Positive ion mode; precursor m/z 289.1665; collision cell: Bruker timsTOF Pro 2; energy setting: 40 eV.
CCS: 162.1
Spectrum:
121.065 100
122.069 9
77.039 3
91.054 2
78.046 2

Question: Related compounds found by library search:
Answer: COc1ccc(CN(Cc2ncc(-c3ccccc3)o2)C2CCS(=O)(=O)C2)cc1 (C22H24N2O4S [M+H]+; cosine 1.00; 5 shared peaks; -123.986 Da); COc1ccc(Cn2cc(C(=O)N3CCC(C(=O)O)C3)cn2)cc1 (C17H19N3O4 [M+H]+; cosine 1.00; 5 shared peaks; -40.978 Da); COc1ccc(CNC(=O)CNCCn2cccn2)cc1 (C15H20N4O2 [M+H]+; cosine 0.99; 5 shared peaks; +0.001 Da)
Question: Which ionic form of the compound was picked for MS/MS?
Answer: [M+H]+
Question: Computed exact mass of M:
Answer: 288.1586
Question: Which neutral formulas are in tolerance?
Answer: C7H22ClFN8O (+1.1 ppm), C15H20N4O2 (+2.1 ppm), C10H21ClN8 (+5.0 ppm); 15 CHNOPSFCl formulas within 10 ppm
Question: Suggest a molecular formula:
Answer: C15H20N4O2
Question: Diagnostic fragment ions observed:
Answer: 121.065 = methoxybenzyl; 91.054 = benzyl/tropylium; 77.039 = phenyl
Question: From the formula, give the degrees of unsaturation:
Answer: 8
Question: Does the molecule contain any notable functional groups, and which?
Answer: methoxy; urea; benzene ring; imidazole
Question: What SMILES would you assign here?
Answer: COc1ccc(CNC(=O)NCCCn2ccnc2)cc1
